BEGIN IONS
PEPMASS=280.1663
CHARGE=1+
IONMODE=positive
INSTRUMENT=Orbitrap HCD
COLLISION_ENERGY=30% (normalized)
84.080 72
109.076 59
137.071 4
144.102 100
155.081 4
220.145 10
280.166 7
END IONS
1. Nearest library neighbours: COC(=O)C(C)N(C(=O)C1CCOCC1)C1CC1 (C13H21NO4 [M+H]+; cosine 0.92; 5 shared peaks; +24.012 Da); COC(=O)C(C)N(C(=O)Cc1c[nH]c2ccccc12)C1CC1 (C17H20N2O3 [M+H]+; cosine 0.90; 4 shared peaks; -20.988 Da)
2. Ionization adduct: [M+H]+
3. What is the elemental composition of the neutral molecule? C14H21N3O3
4. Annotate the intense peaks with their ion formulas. 220.145 C12H18N3O+; 144.102 C7H14NO2+; 137.071 C7H9N2O+; 109.076 C6H9N2+; 84.080 C5H10N+
5. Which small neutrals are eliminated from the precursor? C2H4O2 (acetic acid) to 220.145
6. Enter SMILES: C(C(=O)N1CCCCC1CC(=O)O)c1c(C)n[nH]c1C
